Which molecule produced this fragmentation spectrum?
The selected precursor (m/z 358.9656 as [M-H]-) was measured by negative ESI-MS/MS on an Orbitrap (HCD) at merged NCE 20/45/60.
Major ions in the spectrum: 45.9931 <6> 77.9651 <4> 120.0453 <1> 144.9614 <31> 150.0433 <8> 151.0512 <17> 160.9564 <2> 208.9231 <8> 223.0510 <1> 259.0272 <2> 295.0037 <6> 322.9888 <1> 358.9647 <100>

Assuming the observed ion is [M-H]-, M is 358.9656 + 1.0073 = 359.9729 Da.
Candidates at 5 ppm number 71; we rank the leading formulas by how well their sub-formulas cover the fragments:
C13H10Cl2N2O4S -2.7 ppm, 100%
C10H12ClF2N2O2PS2 -1.6 ppm, 98%
C12H10ClN2O5PS -2.2 ppm, 98%
C9H8ClF3N4O2S2 -0.1 ppm, 96%
C7H10ClF4N2O4PS +1.4 ppm, 96%
Result: C13H10Cl2N2O4S (-2.7 ppm, RDBE 9). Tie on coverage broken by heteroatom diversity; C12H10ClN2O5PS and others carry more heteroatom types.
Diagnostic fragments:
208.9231 C6H3Cl2O2S-, loss of C7H6N2O2
151.0512 C7H7N2O2-, loss of C6H2Cl2O2S
150.0433 C7H6N2O2-, loss of C6H3Cl2O2S
144.9614 C6H3Cl2-, loss of C7H6N2O4S
77.9651 NO2S-, loss of C13H9Cl2NO2
45.9931 NO2-, loss of C13H9Cl2NO2S
Possible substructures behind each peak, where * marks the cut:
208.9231 *S(=O)(=O)c1cc(Cl)ccc1Cl
151.0512 *Nc1ccc([N+](=O)[O-])cc1C
150.0433 *Nc1ccc([N+](=O)[O-])cc1C
144.9614 *c1cc(Cl)ccc1Cl
It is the C13H10Cl2N2O4S compound drawn as Cc1cc([N+](=O)[O-])ccc1NS(=O)(=O)c1cc(Cl)ccc1Cl.
State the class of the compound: Sulfanilides
